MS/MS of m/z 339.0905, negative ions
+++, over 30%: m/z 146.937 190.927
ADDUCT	[M-H]-
FORMULA	C19H17ClN2O2
PRECURSOR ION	C19H16ClN2O2-
INSTRUMENT	Orbitrap ID-X
COLLISION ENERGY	NCE 20%
